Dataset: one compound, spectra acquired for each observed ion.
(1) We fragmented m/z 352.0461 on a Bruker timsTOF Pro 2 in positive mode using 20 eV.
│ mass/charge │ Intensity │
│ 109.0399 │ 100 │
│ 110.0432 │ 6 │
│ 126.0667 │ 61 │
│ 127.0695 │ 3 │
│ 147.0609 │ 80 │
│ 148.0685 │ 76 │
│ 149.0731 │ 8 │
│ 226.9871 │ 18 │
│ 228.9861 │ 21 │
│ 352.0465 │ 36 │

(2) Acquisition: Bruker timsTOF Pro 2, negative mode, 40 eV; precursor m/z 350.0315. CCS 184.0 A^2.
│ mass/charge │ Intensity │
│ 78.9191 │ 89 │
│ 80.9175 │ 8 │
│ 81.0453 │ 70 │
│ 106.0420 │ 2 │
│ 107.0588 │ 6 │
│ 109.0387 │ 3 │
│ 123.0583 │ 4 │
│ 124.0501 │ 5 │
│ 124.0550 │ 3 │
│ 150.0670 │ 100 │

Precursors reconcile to 351.0388 from 352.0461 as [M+H]+, 351.0388 from 350.0315 as [M-H]-.
Formula: C15H15BrFN3O
Fragments: from the [M+H]+ precursor, 226.9871 C10H9BrF+, 148.0685 C10H9F+, 147.0609 C10H8F+, 126.0667 C5H8N3O+, 109.0399 C5H5N2O+
Smiles: c1(C(=O)NC2CC(c3ccc(F)c(Br)c3)C2)cc(C)n[nH]1
